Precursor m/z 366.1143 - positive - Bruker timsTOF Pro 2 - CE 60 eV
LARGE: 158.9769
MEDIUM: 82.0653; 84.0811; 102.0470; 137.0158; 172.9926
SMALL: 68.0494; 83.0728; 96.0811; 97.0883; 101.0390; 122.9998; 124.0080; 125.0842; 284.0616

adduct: [M+H]+
formula: C18H21Cl2N3O
smiles: Cc1nccn1CC1CCCN1C(=O)CCc1ccc(Cl)cc1Cl
